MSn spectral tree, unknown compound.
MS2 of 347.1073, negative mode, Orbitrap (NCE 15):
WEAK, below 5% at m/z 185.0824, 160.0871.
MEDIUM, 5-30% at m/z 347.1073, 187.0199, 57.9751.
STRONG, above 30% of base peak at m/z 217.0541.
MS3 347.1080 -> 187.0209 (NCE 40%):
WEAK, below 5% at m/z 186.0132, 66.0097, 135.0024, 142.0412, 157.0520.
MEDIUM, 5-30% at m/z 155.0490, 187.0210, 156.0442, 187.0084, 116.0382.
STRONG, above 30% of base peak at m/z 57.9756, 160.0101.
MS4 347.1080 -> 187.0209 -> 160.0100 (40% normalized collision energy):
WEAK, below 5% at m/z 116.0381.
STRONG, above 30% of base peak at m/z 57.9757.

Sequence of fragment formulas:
C18H15N6S- -(C9H10N3)-> C9H5N3S- -(CHN)-> C8H4N2S-
1. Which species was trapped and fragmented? [M-H]-
2. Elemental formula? C18H16N6S
3. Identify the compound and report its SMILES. CCn1c2ccccc2n2c(SCc3nc4ccccc4[nH]3)nnc12
4. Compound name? 1H-benzimidazol-2-ylmethyl 9-ethyl-9H-[1,2,4]triazolo[4,3-a]benzimidazol-3-yl sulfide
